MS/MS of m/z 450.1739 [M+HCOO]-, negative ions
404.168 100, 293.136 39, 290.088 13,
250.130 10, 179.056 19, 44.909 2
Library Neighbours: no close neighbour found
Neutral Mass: 405.1761
Formula: C17H23N7O5
Class: Organic acids and derivatives > Carboxylic acids and derivatives > Amino acids, peptides, and analogues
Smiles: CN1C(=O)CC(C(=O)NC(Cc2cnc[nH]2)C(=O)N2CCCC2C(N)=O)NC1=O
Name: Taltirelin
Instrument: Orbitrap ID-X
Collision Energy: 15% (normalized)
